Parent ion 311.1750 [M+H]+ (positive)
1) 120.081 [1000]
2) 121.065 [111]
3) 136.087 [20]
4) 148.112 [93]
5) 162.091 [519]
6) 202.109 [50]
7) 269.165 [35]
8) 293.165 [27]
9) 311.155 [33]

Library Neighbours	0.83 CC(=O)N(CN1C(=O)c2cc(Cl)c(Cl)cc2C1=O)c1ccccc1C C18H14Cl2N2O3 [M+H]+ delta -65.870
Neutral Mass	310.1681
Candidate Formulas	C19H22N2O2 (-1.3 ppm), C14H23ClN6 (+1.5 ppm), C11H24ClFN6O (-2.2 ppm); 13 CHNOPSFCl formulas within 5 ppm
Formula	C19H22N2O2
Smiles	CC(=O)Nc1ccc(Cc2ccc(C)c(NC(C)=O)c2)cc1C
Instrument	Orbitrap ID-X
Collision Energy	NCE 30
